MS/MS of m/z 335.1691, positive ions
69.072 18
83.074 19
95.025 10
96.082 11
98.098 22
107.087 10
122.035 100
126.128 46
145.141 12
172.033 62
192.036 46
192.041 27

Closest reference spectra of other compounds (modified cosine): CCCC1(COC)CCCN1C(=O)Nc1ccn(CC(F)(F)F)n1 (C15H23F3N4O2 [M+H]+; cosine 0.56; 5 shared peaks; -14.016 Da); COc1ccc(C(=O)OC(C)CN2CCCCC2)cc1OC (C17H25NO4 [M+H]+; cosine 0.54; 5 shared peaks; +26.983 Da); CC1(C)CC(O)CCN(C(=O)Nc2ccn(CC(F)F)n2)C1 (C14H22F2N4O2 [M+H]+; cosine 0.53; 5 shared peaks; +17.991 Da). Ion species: [M+H]+. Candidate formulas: C14H21F3N4O2 (+0.5 ppm), C18H29Cl2F (-3.6 ppm), C12H20F6N4 (+7.8 ppm), C12H23FN6O2S (+9.3 ppm); 36 CHNOPSFCl formulas within 10 ppm. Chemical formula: C14H21F3N4O2. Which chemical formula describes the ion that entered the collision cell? C14H22F3N4O2+. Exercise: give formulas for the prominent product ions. 126.128 C8H16N+; 122.035 C5H4N3O+; 98.098 C6H12N+; 83.074 C5H9N+; 69.072 C5H9+. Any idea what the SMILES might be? C1CCC(CC)(CO)CN1C(=O)Nc1ccn(CC(F)(F)F)n1. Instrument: Bruker timsTOF Pro 2. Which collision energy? 60 eV. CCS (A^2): 171.8.
